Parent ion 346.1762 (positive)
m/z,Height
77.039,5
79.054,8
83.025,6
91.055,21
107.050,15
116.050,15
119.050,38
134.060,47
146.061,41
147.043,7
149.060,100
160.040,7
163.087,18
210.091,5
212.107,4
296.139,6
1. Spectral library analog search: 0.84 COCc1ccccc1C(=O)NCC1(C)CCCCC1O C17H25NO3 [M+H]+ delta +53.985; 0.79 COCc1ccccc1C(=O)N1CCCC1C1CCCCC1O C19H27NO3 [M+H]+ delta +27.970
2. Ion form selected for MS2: [M+H]+
3. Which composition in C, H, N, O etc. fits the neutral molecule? C18H23N3O4
4. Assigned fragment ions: 149.060 C9H9O2+; 146.061 C9H8NO+; 134.060 C8H8NO+
5. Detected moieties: amide; alcohol; methoxy; benzene ring
6. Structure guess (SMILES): COCc1ccccc1C(=O)NCC1CC(c2nc(C)no2)CC1O
7. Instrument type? Bruker timsTOF Pro 2
8. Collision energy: 40 eV
9. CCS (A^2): 187.7
